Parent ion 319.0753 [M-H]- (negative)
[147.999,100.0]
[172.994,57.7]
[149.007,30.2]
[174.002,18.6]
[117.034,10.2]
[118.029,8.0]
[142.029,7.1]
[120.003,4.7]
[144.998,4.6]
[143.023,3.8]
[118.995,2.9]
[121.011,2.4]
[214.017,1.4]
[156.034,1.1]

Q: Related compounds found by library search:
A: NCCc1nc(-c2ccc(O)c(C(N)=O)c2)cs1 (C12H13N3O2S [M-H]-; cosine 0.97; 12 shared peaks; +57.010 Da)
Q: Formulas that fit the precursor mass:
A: C8H11ClF2N10 (+0.3 ppm), C15H16N2O4S (-1.6 ppm), C7H16Cl2F2N8 (-5.4 ppm), C11H18ClN4O3P (+6.5 ppm); 78 CHNOPSFCl formulas within 10 ppm
Q: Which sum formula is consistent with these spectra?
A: C15H16N2O4S
Q: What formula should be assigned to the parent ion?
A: C15H15N2O4S-
Q: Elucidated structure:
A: c1cc(-c2csc(CCCC(=O)OC)n2)cc(C(N)=O)c1O
Q: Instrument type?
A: Bruker timsTOF Pro 2
Q: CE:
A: 60 eV
Q: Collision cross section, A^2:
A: 179.0
